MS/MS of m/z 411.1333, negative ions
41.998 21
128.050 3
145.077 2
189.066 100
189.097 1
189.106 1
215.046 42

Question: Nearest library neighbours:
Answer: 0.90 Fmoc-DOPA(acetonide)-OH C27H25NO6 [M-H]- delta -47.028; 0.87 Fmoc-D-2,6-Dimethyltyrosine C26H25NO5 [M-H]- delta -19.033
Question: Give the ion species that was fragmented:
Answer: [M-H]-
Question: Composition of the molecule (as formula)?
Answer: C25H20N2O4
Question: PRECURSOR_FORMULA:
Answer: C25H19N2O4-
Question: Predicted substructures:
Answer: carboxylic acid, nitrile, carbamate, benzene ring
Question: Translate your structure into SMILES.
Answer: O(CC1c2ccccc2-c2ccccc21)C(=O)NC(CC(=O)O)c1ccc(C#N)cc1
Question: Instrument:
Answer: Orbitrap ID-X
Question: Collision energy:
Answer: 15% (normalized)
